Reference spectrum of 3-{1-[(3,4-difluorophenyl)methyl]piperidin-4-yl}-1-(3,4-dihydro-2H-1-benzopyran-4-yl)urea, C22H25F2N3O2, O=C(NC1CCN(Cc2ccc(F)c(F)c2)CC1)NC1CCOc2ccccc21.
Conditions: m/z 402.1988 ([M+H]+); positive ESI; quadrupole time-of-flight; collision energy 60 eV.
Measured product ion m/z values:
30-100%: 105.071,127.036 [C7H5F2+],133.066 | 5-30%: 77.039 [C6H5+],79.055 [C6H7+],103.055 [C8H7+],210.109 [C12H14F2N+] | 0-5%: 91.055,115.055
CCS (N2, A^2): 194.7
